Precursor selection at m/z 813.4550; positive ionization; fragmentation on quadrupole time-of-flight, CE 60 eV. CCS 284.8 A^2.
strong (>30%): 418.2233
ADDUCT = [2M+Na]+
NEUTRAL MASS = 395.2321
FORMULA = C22H29N5O2
